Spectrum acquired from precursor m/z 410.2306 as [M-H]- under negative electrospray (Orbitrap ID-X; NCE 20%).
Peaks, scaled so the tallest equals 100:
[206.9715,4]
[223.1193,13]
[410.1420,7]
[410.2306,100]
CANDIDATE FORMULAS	C13H30F5N7O2 (-0.6 ppm), C21H29N7O2 (-1.0 ppm), C19H42NO2PS2 (-3.8 ppm), C15H34ClN7O4 (+4.4 ppm), C19H28F3N7 (+5.0 ppm); 32 CHNOPSFCl formulas within 5 ppm
FORMULA	C21H29N7O2
GROUPS	amide; tertiary amine; benzene ring; piperazine; pyrimidine
SMILES	CC(C)NC(=O)CN1CCN(c2ncc(C(=O)NCc3ccccc3)c(N)n2)CC1
NAME	4-AMINO-N-BENZYL-2-(4-{[(PROPAN-2-YL)CARBAMOYL]METHYL}PIPERAZIN-1-YL)PYRIMIDINE-5-CARBOXAMIDE
